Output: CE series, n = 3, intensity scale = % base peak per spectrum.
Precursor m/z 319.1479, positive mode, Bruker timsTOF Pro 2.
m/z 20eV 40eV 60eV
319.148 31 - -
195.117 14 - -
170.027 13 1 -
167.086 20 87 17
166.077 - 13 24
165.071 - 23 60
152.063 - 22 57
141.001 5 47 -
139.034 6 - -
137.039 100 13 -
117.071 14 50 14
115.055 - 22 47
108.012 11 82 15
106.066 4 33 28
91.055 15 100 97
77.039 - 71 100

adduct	[M+H]+
fragments	195.117 C15H15+; 167.086 C13H11+; 165.071 C13H9+; 117.071 C9H9+; 115.055 C9H7+; 108.012 C2H6NO2S+; 91.055 C7H7+; 77.039 C6H5+
formula	C17H22N2O2S
smiles	c1cccc(C(CCNS(=O)(=O)N(C)C)c2ccccc2)c1
